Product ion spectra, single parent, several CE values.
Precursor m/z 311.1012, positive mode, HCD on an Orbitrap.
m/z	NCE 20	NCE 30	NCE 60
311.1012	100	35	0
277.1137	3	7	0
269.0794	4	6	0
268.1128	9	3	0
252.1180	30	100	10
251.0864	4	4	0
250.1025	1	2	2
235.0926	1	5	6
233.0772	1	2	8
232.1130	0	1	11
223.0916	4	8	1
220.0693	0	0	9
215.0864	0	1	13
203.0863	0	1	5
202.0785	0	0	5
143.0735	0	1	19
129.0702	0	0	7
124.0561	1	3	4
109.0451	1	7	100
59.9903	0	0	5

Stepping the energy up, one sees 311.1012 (C18H16FN2S+) lose its lead to 109.0451 (C7H6F+).
How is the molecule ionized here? [M+H]+
Product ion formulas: 252.1180 C17H15FN+; 232.1130 C17H14N+; 215.0864 C17H11+; 143.0735 C10H9N+; 109.0451 C7H6F+
Molecular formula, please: C18H15FN2S
Resolved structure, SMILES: c12ccccc1CCC1=C2NC(=S)NC1c1ccc(F)cc1
Molecule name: 4-(4-fluorophenyl)-3,4,5,6-tetrahydrobenzo[h]quinazoline-2(1H)-thione
